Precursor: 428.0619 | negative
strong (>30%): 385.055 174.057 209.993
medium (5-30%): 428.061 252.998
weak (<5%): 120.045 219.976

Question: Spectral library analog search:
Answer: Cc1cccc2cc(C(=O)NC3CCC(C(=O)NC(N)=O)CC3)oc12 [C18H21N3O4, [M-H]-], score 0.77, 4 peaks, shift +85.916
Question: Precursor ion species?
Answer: [M-H]-
Question: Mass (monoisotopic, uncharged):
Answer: 429.0688
Question: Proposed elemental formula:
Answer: C20H20BrN3O3
Question: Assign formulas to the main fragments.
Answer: 385.055 C19H18BrN2O2-, 252.998 C10H10BrN2O-, 209.993 C9H9BrN-, 174.057 C10H8NO2-, 120.045 C7H6NO-
Question: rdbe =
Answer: 12
Question: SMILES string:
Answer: CC(NC(=O)c1ccccc1)C(=O)N1CCNC(=O)C1c1ccc(Br)cc1
Question: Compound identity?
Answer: N-{1-[2-(4-bromophenyl)-3-oxopiperazin-1-yl]-1-oxopropan-2-yl}benzamide
Question: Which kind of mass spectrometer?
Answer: Bruker timsTOF Pro 2
Question: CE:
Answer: 20 eV
Question: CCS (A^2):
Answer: 197.2
